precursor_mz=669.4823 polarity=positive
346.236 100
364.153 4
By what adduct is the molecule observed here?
[2M+Na]+
From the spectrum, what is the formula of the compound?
C19H33NO3
Which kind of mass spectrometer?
Bruker timsTOF Pro 2
Energy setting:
20 eV
CCS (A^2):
259.8
